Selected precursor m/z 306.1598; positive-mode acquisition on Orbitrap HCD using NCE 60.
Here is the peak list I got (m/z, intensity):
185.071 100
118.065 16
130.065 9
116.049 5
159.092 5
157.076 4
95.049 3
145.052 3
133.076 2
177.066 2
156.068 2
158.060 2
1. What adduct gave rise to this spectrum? [M+H]+
2. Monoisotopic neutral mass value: 305.1528
3. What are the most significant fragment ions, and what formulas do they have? 185.071 C11H9N2O+, 159.092 C10H11N2+, 157.076 C10H9N2+, 130.065 C9H8N+, 118.065 C8H8N+, 116.049 C8H6N+
4. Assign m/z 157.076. C10H9N2+
5. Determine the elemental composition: C19H19N3O
6. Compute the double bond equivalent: 12
7. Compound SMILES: CCc1ccccc1NC(=O)c1cnn(-c2ccccc2)c1C
